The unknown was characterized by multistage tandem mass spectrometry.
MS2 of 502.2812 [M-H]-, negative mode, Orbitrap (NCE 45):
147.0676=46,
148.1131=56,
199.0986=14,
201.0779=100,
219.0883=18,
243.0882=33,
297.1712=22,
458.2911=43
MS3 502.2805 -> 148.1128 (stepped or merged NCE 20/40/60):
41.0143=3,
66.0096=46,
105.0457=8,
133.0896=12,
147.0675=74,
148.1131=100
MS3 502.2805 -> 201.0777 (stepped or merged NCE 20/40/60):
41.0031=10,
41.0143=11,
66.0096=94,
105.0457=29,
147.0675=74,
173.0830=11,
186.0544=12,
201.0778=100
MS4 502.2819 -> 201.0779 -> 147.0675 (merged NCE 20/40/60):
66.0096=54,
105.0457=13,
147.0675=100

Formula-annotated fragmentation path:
C29H36N5O3- -(C19H22N4O3)-> C10H14N-
C29H36N5O3- -(C19H27NO2)-> C10H9N4O- -(C3H2O)-> C7H7N4-
Q: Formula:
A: C29H37N5O3
Q: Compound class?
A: Organoheterocyclic compounds > Triazolopyrimidines
Q: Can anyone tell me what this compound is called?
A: Filibuvir
Q: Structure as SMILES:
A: CCc1cc(CCC2(C3CCCC3)CC(O)=C(Cc3nc4nc(C)cc(C)n4n3)C(=O)O2)cc(CC)n1
